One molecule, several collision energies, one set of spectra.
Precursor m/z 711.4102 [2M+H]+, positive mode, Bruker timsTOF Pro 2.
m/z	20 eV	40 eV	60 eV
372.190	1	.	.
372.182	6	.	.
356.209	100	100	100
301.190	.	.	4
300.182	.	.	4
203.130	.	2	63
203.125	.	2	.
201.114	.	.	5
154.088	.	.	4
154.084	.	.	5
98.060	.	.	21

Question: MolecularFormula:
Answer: C19H25N5O2
Question: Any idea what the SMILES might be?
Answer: CCC(=O)N1CCC(c2nc(-c3ccc(N4CCCCC4)nc3)no2)C1
